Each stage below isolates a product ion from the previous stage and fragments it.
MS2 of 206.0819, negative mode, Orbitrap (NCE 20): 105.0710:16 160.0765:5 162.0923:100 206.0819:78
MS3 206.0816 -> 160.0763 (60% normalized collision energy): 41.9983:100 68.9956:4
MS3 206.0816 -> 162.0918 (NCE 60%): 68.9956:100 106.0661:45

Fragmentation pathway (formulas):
C11H12NO3- -(CH2O2)-> C10H10NO-
C11H12NO3- -(CO2)-> C10H12NO-
Which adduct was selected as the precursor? [M-H]-
Provide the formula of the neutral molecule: C11H13NO3
Give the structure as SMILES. Cc1cc(C)cc(C(=O)NCC(=O)O)c1
Can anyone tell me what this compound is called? 3,5-dimethylbenzoic acid glycine
